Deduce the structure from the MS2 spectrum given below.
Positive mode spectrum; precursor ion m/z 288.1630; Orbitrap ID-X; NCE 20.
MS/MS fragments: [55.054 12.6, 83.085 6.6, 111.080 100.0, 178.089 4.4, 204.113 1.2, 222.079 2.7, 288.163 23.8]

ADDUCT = [M+H]+
FORMULA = C14H25NO3S
SMILES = C(C)CC1(C(=O)N2CCCC(S(C)(=O)=O)CC2)CC1
